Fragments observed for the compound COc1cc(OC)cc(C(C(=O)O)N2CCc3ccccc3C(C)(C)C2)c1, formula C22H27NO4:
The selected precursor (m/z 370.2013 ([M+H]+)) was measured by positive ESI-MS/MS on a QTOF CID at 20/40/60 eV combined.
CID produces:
m/z	105.070	117.070	124.052	139.076	151.076	163.039	174.128	176.144	195.066	294.186	326.212	370.202
I	0.09	0.12	0.18	0.47	0.06	0.17	0.10	0.19	0.44	0.07	0.31	1.00
